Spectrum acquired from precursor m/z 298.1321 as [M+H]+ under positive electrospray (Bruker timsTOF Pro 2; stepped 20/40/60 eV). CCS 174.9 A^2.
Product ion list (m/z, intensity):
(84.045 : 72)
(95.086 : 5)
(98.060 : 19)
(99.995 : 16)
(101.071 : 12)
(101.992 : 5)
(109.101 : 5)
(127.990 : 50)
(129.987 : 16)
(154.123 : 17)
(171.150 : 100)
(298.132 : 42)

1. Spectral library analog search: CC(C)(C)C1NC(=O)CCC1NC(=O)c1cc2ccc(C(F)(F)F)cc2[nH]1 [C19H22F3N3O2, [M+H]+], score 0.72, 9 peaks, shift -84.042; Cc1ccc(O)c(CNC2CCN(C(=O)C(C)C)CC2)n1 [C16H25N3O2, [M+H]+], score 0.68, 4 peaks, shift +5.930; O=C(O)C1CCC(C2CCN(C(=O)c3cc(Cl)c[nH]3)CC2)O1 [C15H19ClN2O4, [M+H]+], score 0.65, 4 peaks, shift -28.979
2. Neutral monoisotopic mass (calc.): 297.1244
3. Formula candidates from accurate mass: C7H20ClN9S (-0.9 ppm), C14H20ClN3O2 (+1.4 ppm), C10H21FN3O4P (-1.8 ppm), C7H17ClFN9O (+6.6 ppm), C9H17F6N3O (-9.3 ppm); 29 CHNOPSFCl formulas within 10 ppm
4. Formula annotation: C14H20ClN3O2
5. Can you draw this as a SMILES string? CC(C)(C)C1NC(=O)CCC1NC(=O)c1cc(Cl)c[nH]1
6. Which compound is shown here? N-[(2S,3R)-2-tert-butyl-6-oxopiperidin-3-yl]-4-chloro-1H-pyrrole-2-carboxamide
